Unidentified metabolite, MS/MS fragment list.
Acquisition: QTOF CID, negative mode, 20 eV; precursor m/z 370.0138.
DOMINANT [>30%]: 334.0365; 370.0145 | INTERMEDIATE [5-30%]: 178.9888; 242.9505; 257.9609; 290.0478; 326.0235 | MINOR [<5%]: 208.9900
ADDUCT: [M-H]-
FORMULA: C13H13ClF3NO4S
GROUPS: carboxylic acid; sulfonamide; benzene ring; piperidine; trifluoromethyl; aryl chloride
SMILES: O=C(O)C1CCN(S(=O)(=O)c2cc(C(F)(F)F)ccc2Cl)CC1
